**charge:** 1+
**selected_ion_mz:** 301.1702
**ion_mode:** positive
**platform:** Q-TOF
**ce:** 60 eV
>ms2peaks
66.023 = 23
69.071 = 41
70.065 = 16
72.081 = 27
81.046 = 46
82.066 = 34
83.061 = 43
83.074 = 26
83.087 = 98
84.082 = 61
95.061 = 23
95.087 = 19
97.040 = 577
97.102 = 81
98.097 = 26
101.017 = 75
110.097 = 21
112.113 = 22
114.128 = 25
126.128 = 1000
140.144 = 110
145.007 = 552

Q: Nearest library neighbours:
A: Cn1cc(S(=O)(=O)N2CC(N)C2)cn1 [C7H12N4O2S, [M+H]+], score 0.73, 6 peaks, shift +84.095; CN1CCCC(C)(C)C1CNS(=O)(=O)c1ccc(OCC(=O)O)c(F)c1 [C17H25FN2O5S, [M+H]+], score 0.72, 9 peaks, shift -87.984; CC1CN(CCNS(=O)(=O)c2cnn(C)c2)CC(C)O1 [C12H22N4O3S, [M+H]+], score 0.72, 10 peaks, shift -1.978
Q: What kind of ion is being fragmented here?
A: [M+H]+
Q: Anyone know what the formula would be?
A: C13H24N4O2S
Q: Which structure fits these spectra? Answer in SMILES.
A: Cn1nccc1S(=O)(=O)NCCN1CCCC(C)(C)C1
